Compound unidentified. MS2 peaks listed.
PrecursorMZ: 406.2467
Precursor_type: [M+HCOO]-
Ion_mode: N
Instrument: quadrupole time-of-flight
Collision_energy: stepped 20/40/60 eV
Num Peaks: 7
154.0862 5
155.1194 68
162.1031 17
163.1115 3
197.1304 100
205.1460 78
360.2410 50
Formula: C19H31N5O2
Groups: amide
Smiles: CCC(C)C(NC(C)=O)C(=O)N1CCn2c(C3CCCC3)nnc2C1C
